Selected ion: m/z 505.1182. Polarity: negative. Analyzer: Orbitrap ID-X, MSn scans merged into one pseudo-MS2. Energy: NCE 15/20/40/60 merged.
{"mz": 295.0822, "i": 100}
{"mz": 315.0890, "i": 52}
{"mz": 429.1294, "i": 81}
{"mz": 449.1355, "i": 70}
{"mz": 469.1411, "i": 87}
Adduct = [M+Cl]-
Neutral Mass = 470.1501
Formula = C23H21F3N6S
Smiles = N#Cc1cc2cc(CN3CCC(Nc4ncnc5sc(CC(F)(F)F)cc45)CC3)ccc2[nH]1
